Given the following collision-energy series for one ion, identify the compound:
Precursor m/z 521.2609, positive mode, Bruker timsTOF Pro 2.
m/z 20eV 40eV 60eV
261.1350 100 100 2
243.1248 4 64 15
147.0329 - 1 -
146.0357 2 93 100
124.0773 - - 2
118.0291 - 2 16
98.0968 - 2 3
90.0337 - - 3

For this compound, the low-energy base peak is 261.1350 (C13H17N4O2+) and the high-energy base peak is 146.0357 (C7H4N3O+).
ADDUCT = [2M+H]+
FRAGMENTS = 261.1350 C13H17N4O2+, 243.1248 C13H15N4O+, 146.0357 C7H4N3O+
FORMULA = C13H16N4O2
SMILES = CCC1(O)CCN(C(=O)c2ccc3[nH]nnc3c2)C1
